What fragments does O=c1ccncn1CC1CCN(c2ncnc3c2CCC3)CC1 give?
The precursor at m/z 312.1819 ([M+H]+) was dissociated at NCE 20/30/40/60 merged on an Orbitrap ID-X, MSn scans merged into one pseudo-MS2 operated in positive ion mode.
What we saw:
(41.039,2%) = C3H5+
(65.038,22%) = C5H5+
(69.070,4%) = C5H9+
(79.054,2%) = C6H7+
(80.049,13%) = C5H6N+
(81.070,2%) = C6H9+
(92.049,7%)
(107.060,6%) = C6H7N2+
(119.060,10%) = C7H7N2+
(136.087,2%) = C7H10N3+
(148.087,39%) = C8H10N3+
(162.102,3%) = C9H12N3+
(188.118,16%) = C11H14N3+
(216.150,100%) = C13H18N3+
(312.182,9%) = C17H22N5O+
